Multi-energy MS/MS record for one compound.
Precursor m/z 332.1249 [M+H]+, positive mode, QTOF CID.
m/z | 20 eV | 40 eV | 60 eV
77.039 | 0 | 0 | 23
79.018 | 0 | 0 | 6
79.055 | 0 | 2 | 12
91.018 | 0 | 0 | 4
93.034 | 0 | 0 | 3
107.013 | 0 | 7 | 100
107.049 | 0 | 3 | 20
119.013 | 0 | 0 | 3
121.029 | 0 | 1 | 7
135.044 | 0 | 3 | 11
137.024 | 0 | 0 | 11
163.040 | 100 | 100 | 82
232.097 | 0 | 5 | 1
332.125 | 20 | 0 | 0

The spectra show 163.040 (C9H7O3+) as the strongest signal at low energy, with 107.013 (C6H3O2+) taking its place at high energy.
{"fragments": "163.040 C9H7O3+, 137.024 C7H5O3+, 135.044 C8H7O2+, 107.049 C7H7O+, 107.013 C6H3O2+, 79.055 C6H7+, 77.039 C6H5+", "formula": "C16H17N3O5", "smiles": "O=C(NC1COCC1Oc1cn[nH]c1)c1cccc2c1OCCO2"}
